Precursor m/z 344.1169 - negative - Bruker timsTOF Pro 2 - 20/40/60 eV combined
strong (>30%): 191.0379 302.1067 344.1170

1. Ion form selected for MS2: [M-H]-
2. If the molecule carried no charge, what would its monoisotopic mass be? 345.1244
3. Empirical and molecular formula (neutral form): C18H20ClN3O2
4. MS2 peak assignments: 302.1067 C16H17ClN3O-; 191.0379 C10H8ClN2-
5. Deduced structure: CC(=O)N1CCC(C)(C(=O)Nc2cccc3c(Cl)c(C)cnc23)C1
